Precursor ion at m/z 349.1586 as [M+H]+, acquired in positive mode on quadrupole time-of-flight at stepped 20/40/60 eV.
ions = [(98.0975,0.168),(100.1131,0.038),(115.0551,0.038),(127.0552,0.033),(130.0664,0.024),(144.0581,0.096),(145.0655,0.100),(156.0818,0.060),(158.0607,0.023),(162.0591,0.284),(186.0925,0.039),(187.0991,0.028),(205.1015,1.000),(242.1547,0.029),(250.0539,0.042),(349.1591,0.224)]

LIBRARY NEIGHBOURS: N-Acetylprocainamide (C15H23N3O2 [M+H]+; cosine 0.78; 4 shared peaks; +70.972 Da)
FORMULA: C18H24N2O3S
SMILES: O=S(=O)(NCCOc1cccc2ccccc12)N1CCCCCC1
